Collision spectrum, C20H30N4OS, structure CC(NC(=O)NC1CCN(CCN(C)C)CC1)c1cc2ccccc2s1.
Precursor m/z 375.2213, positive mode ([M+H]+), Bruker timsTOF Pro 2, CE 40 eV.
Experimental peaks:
70.066 6
72.081 44
110.097 12
127.086 5
127.123 11
153.103 100
161.043 65
330.164 33
CCS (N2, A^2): 189.5
